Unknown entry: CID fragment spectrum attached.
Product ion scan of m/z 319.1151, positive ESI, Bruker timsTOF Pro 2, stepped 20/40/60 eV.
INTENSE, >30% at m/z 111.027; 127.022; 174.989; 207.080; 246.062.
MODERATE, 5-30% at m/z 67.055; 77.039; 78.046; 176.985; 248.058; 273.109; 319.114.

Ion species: [M+H]+. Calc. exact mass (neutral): 318.1072. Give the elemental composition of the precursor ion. C13H23N2O3S2+. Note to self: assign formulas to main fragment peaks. 273.109 C12H21N2OS2+, 246.062 C10H16NO2S2+, 207.080 C7H15N2O3S+, 174.989 C6H7O2S2+, 111.027 C6H7S+, 67.055 C5H7+. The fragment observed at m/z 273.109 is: C12H21N2OS2+. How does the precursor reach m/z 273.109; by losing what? CH2O2. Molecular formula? C13H22N2O3S2. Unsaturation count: 4. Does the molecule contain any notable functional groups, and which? amide, sulfonamide, thiophene. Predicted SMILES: Cc1cc(S(=O)(=O)NC(C(=O)N(C)C)C(C)C)c(C)s1. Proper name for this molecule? 2-(2,5-dimethylthiophene-3-sulfonamido)-N,N,3-trimethylbutanamide.
